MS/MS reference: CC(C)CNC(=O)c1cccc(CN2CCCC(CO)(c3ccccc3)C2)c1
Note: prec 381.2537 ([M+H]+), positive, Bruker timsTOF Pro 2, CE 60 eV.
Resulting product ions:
over 30%: 91.054, 119.049
5 to 30%: 134.060
up to 5%: 65.038, 80.049, 90.046, 106.065, 118.042, 129.070, 132.081, 191.131
Collision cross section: 199.9
